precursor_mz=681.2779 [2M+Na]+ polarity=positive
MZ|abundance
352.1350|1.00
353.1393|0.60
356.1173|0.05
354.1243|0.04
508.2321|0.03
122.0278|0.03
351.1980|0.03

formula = C19H23NO2S
name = 4-(4-hydroxyphenyl)-1-[2-(5-methylthiophen-2-yl)pyrrolidin-1-yl]butan-1-one
smiles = Cc1ccc(C2CCCN2C(=O)CCCc2ccc(O)cc2)s1
instrument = Bruker timsTOF Pro 2
collision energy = stepped 20/40/60 eV
ccs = 239.3
